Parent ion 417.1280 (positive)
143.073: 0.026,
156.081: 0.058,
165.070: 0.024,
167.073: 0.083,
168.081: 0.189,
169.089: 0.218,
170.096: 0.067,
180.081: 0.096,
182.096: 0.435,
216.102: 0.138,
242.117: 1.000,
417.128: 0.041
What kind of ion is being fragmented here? [M+H]+. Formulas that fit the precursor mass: C11H25ClF4N6S2 (+0.1 ppm), C21H21FN2O4S (+0.3 ppm), C17H26ClN4O2PS (+1.1 ppm); 113 CHNOPSFCl formulas within 5 ppm. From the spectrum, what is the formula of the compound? C21H21FN2O4S. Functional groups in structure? carboxylic acid; sulfonamide; benzene ring; indole; aryl fluoride. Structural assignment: O=C(O)CCn1c2c(c3ccccc31)CC(NS(=O)(=O)c1ccc(F)cc1)CC2. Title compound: Ramatroban. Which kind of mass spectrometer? Orbitrap ID-X. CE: NCE 20/30/60 merged.
